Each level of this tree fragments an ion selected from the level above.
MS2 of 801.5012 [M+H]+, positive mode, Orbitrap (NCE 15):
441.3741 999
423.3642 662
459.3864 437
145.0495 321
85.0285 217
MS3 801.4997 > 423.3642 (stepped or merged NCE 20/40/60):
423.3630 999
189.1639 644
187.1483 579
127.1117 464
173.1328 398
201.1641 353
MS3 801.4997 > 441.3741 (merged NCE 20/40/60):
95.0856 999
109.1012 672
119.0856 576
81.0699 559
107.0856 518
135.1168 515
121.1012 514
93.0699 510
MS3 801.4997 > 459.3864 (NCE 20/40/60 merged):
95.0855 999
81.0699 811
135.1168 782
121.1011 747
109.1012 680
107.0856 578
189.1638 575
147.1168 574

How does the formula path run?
C42H73O14+ -(C12H26O13)-> C30H47O+
C42H73O14+ -(C12H24O12)-> C30H49O2+
C42H73O14+ -(C12H22O11)-> C30H51O3+
{"formula": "C42H72O14", "smiles": "CC(CCC(OC1OC(CO)C(O)C(O)C1O)C(C)(C)O)C1CCC2(C)C3CC=C4C(CCC(OC5OC(CO)C(O)C(O)C5O)C4(C)C)C3(C)C(O)CC12C", "name": "Mogroside IIe"}
